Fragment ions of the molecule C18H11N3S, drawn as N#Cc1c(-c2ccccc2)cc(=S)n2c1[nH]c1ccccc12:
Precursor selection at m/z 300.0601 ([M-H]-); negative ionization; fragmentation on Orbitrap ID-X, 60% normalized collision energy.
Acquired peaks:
256.0875	0.114
267.0793	0.050
268.0875	0.066
273.0485	0.024
298.0438	0.035
300.0597	1.000
